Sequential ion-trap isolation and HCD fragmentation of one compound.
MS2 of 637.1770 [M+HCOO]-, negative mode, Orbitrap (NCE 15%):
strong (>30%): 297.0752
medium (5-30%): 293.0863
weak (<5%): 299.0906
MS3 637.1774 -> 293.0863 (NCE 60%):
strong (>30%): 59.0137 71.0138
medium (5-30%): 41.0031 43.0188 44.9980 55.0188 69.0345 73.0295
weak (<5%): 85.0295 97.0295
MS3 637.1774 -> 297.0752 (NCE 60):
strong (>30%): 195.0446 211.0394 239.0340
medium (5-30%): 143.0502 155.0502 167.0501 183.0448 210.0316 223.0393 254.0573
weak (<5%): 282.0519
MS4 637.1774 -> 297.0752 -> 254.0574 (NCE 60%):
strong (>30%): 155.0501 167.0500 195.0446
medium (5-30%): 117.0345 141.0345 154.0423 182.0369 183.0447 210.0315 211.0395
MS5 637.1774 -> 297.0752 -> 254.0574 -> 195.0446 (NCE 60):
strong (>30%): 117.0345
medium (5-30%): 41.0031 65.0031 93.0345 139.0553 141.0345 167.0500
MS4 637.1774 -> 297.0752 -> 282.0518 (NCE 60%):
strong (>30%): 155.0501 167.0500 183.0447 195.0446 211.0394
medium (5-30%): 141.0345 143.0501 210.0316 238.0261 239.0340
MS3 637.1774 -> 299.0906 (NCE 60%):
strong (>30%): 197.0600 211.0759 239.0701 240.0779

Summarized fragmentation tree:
C29H33O16- -(C18H16O7)-> C11H17O9-
C29H33O16- -(C12H20O11)-> C17H13O5- -(C2H3O)-> C15H10O4-
C29H33O16- -(C12H20O11)-> C17H13O5- -(CH3)-> C16H10O5-
C29H33O16- -(C12H18O11)-> C17H15O5-
FORMULA	C28H32O14
SMILES	COc1ccc(-c2coc3cc(OC4OC(COC5OCC(O)(CO)C5O)C(O)C(O)C4O)c(OC)cc3c2=O)cc1
